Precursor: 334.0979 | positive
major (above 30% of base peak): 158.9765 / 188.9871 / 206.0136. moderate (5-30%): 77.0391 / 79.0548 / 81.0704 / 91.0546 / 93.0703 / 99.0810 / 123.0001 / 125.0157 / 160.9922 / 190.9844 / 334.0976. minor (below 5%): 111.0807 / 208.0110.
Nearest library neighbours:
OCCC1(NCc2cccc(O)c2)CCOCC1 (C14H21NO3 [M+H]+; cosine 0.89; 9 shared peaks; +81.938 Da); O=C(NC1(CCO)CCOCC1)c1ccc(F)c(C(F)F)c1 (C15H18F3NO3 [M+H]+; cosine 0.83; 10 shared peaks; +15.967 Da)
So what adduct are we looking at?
[M+H]+
Monoisotopic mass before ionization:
333.0898
Which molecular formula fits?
C15H21Cl2NO3
Diagnostic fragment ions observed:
125.0157 = chlorobenzyl, 91.0546 = benzyl/tropylium, 77.0391 = phenyl
Annotated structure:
COc1c(Cl)cc(Cl)cc1CNC1(CCO)CCOCC1
Which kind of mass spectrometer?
Bruker timsTOF Pro 2
CE:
stepped 20/40/60 eV
Collision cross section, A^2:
174.5
